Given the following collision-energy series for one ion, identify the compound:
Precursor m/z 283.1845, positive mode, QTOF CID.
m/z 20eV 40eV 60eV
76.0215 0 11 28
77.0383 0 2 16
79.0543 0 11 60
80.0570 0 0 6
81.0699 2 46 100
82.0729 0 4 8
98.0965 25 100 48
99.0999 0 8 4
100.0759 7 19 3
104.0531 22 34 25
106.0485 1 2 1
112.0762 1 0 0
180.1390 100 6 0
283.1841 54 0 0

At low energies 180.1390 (C11H18NO+) dominates the spectrum; 81.0699 (C6H9+) does so at high energies.
Ion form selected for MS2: [M+H]+. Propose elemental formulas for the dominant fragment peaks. 180.1390 C11H18NO+, 104.0531 C4H10NS+, 100.0759 C5H10NO+, 98.0965 C6H12N+, 81.0699 C6H9+, 79.0543 C6H7+, 77.0383 C6H5+, 76.0215 C2H6NS+. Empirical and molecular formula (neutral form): C15H26N2OS. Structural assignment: C=CCCC(=O)NCC1(N2CCSCC2)CCCC1. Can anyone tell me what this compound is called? N-{[1-(thiomorpholin-4-yl)cyclopentyl]methyl}pent-4-enamide.
